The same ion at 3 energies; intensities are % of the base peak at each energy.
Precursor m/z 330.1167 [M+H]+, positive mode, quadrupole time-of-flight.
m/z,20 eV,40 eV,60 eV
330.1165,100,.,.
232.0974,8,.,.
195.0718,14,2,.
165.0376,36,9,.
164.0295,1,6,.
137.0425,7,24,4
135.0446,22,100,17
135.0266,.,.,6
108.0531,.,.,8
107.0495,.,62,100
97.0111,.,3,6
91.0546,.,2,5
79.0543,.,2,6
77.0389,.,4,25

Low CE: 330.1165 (C18H20NO3S+) most intense. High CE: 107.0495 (C7H7O+) most intense.
Candidate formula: C18H19NO3S
Structure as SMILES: c1cc(C)c(C2CC2C(=O)N(C)Cc2ccc(C(=O)O)cc2)s1
